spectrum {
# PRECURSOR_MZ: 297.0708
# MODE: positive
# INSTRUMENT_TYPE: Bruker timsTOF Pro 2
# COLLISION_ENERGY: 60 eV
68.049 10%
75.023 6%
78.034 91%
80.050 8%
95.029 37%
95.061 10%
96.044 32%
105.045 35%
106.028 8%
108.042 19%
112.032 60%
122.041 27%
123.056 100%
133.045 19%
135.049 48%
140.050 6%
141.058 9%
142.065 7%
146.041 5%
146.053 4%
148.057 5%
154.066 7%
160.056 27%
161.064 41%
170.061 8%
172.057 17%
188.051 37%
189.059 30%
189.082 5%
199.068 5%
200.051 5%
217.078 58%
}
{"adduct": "[M+H]+", "formula": "C13H13FN2O3S", "smiles": "CS(=O)(=O)NCc1ccc(Oc2cccc(F)c2)nc1", "name": "N-{[6-(3-fluorophenoxy)pyridin-3-yl]methyl}methanesulfonamide"}
